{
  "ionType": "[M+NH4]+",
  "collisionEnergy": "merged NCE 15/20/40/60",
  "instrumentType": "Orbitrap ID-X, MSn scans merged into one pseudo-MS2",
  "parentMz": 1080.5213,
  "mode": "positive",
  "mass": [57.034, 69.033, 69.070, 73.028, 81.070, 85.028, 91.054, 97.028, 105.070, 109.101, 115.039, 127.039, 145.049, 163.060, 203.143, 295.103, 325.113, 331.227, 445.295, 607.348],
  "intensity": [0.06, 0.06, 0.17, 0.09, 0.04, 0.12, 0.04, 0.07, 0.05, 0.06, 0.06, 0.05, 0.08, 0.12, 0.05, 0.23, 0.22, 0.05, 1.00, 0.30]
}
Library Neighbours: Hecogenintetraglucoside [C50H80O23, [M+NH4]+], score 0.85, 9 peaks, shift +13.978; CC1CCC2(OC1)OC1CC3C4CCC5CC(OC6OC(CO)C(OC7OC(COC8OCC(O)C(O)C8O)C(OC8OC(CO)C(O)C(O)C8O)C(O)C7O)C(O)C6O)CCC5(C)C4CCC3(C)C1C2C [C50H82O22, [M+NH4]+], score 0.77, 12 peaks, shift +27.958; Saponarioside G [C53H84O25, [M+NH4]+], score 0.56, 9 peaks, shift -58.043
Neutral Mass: 1062.4883
Formula: C50H78O24
Fragments: 607.348 C33H51O10+, 445.295 C27H41O5+, 325.113 C12H21O10+, 163.060 C6H11O5+, 145.049 C6H9O4+, 85.028 C4H5O2+, 73.028 C3H5O2+, 69.070 C5H9+
Diagnostic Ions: 69.070 = prenyl cation
Class: Steroidal glycosides
Np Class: Terpenoids > Steroids
Smiles: CC1CCC2(OC1)OC1CC3C4CCC5CC(OC6OC(CO)C(OC7OC(CO)C(O)C(OC8OCC(O)C(O)C8O)C7OC7OC(CO)C(O)C(O)C7O)C(O)C6O)C(O)CC5(C)C4=CC(=O)C3(C)C1C2C
Reported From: Hosta sieboldii, Hosta longipes
